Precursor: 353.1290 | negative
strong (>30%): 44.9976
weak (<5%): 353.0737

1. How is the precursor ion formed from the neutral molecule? [M+HCOO]-
2. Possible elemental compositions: C14H20N4O2S (+0.3 ppm), C12H14F2N8 (-0.5 ppm), C22H16N2 (-1.8 ppm); 16 CHNOPSFCl formulas within 5 ppm
3. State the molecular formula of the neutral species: C14H20N4O2S
4. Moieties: methoxy, urea, thiophene, pyrazole
5. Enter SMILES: COCCNC(=O)NCCc1ccc(-c2cnn(C)c2)s1
6. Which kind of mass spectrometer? Orbitrap ID-X
7. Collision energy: merged NCE 15/20/60
